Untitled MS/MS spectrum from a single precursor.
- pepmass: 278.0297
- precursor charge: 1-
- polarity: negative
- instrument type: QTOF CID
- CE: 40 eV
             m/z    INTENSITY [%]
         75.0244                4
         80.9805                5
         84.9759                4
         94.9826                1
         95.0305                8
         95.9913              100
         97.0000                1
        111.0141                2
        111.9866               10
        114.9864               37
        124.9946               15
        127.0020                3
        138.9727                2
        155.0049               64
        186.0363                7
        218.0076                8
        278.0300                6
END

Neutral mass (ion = [M-H]-): 278.0297 + 1.0073 = 279.0370 Da.
The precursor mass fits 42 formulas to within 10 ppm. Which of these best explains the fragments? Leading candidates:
C13H10FNO3S +1.6 ppm, 100%
C10H11F2NO4S -2.5 ppm, 100%
C8H11ClFN5OS +4.6 ppm, 100%
C7H11FN5O2PS +5.3 ppm, 100%
C9H9F3N3O2P -5.3 ppm, 98%
Both C13H10FNO3S and C10H11F2NO4S annotate the same product ions, yet the formula is C13H10FNO3S (+1.6 ppm, RDBE 9).
The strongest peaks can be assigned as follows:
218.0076 C11H5FNOS-, loss of C2H4O2
155.0049 C6H5NO2S-, loss of C7H4FO
124.9946 C5H3NOS-, loss of C8H6FO2
111.9866 C4H2NOS-, loss of C9H7FO2
95.9913 C4H2NS-, loss of C9H7FO3
95.0305 C6H4F-, loss of C7H5NO3S
80.9805 C4HS-, loss of C9H8FNO3
Fragments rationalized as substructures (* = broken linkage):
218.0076 *c1csc(NC(=O)c2cccc(F)c2)c1
155.0049 *Nc1cc(C(=O)OC)cs1
95.9913 *Nc1cc(*)cs1
95.0305 *c1cccc(F)c1
The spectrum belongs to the C13H10FNO3S compound c1(NC(=O)c2cccc(F)c2)cc(C(=O)OC)cs1.
